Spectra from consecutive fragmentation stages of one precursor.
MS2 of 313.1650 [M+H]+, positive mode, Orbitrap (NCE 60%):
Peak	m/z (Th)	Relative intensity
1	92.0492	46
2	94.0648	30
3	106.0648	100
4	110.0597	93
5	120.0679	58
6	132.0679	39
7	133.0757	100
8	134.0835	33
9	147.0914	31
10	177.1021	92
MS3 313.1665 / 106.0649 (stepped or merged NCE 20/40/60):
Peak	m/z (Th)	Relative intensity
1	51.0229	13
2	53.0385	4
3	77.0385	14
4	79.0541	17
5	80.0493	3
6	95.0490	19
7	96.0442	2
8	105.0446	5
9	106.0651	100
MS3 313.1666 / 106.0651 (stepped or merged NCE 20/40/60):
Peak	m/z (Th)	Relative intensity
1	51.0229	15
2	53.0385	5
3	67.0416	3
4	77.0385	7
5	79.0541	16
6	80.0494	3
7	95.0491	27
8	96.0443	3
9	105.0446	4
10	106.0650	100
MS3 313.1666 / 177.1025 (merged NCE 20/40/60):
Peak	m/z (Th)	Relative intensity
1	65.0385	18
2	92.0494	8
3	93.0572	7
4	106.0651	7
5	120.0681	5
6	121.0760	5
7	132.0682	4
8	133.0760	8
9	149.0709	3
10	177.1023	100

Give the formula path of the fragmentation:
C17H21N4O2+, minus C7H8N2O gives C10H13N2O+
Deduce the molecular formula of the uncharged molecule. C17H20N4O2. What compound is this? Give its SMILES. Cc1cccc(C(=O)NCc2cccc(N3CCOCC3)n2)n1.
